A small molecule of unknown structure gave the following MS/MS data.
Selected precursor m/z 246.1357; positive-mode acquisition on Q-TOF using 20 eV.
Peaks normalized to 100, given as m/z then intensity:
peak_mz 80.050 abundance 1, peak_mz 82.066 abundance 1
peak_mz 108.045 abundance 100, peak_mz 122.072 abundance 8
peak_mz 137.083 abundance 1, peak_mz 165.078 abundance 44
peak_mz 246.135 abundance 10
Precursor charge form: [M+H]+
Give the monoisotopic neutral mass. 245.1277
Determine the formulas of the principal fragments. 165.078 C7H9N4O+, 122.072 C6H8N3+, 108.045 C6H6NO+
Which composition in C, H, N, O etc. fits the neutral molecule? C12H15N5O
Identify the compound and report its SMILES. Cn1cccc1C(=O)N1CCCC1c1ncn[nH]1
